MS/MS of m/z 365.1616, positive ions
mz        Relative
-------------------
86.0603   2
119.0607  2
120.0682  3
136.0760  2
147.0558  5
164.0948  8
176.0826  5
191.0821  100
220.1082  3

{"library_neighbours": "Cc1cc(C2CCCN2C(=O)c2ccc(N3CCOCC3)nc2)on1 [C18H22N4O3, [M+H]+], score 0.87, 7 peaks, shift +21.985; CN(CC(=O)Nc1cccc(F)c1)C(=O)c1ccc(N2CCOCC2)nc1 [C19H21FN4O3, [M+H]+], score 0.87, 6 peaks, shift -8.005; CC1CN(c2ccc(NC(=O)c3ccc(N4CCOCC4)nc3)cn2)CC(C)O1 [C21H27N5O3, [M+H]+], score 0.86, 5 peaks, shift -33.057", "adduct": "[M+H]+", "formula": "C20H20N4O3", "fragments": "220.1082 C11H14N3O2+; 191.0821 C10H11N2O2+; 176.0826 C9H10N3O+; 164.0948 C9H12N2O+; 147.0558 C8H7N2O+", "smiles": "N(Cc1cc(-c2ccccc2)on1)C(=O)c1ccc(N2CCOCC2)nc1", "instrument": "Bruker timsTOF Pro 2", "collision_energy": "40 eV", "ccs": "202.2"}
